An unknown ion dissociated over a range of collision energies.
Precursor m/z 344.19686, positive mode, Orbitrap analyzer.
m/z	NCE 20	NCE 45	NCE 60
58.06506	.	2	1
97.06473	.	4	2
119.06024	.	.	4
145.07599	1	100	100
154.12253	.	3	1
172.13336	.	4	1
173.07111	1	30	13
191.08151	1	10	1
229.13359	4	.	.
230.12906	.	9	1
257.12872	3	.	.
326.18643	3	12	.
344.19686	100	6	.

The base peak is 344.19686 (C19H26N3O3+) when the collision energy is low and 145.07599 (C9H9N2+) when it is high.
1. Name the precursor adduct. [M+H]+
2. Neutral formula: C19H25N3O3
3. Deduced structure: Cc1cccn2cc(CC(=O)N3CC(C)OC4(CCOCC4)C3)nc12
